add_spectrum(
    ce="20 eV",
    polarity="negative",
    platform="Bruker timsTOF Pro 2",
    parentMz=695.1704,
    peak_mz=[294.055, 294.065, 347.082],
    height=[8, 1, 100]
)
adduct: [2M-H]-
neutral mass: 348.0892
formula: C15H16N4O4S
precursor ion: C30H31N8O8S2-
fragments: 347.082 C15H15N4O4S-; 294.055 C12H12N3O4S-
rdbe: 10
groups: carboxylic acid, nitrile, sulfonamide, benzene ring, pyrazole
smiles: CCc1ccc(S(=O)(=O)Nc2ccn(CCC#N)n2)cc1C(=O)O
